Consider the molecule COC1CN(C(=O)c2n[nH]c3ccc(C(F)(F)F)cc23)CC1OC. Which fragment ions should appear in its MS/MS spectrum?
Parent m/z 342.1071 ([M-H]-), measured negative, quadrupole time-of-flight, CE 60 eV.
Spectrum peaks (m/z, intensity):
intense (over 30%): 165.027 [C8H3F2N2-], 185.033 [C8H4F3N2-]. moderate (5 to 30%): 98.004, 125.015 [C8HN2-], 145.021 [C8H2FN2-], 156.020 [C8H2N3O-], 183.017 [C8H2F3N2-], 184.017. faint (up to 5%): 278.056 [C13H7F3N3O-].
Collision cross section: 178.5
